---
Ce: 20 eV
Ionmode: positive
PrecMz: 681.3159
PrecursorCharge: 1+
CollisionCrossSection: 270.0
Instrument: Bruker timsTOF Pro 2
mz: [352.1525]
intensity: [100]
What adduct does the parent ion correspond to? [2M+Na]+. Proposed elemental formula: C19H23NO4. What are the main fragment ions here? 352.1525 C19H23NNaO4+.
